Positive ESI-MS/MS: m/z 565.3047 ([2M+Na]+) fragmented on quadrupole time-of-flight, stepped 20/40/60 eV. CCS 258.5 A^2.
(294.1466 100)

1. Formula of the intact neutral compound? C17H21NO2
2. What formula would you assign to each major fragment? 294.1466 C17H21NNaO2+
